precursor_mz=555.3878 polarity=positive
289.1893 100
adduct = [2M+Na]+
neutral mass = 266.1994
formula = C15H26N2O2
instrument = Bruker timsTOF Pro 2
collision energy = stepped 20/40/60 eV
ccs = 250.8
